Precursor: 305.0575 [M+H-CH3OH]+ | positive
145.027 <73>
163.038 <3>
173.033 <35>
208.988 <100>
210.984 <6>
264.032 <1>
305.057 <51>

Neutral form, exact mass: 336.0755. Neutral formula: C13H15F3N2O3S. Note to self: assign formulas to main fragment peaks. 208.988 C7H4F3O2S+; 145.027 C7H4F3+. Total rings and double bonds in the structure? 6. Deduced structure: O=S(=O)(c1cccc(C(F)(F)F)c1)N(CCC#N)CCOC. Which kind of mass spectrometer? Bruker timsTOF Pro 2. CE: 20 eV. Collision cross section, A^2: 158.9.
